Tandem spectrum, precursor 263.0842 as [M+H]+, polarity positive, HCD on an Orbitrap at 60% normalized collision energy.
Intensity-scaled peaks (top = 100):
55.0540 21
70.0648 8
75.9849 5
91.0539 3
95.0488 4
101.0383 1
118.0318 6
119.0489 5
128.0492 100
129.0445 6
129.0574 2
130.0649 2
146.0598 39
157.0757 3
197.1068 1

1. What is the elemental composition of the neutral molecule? C13H14N2O2S
2. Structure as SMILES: O=S(=O)(c1ccc2ccccc2n1)N1CCCC1
